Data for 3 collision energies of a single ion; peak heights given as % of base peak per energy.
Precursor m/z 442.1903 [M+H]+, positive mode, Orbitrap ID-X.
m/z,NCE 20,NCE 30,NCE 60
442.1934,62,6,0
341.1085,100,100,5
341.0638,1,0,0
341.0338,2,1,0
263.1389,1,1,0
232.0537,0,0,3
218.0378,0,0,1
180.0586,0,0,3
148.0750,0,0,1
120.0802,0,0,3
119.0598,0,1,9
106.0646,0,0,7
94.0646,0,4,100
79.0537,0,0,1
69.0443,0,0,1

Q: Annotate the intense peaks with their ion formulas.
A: 94.0646 C6H8N+
Q: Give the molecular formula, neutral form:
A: C22H27N5O3S
Q: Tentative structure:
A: COc1ccc(-n2c(Cc3cccn3C)nnc2SCC(=O)NCC2CCCO2)cc1
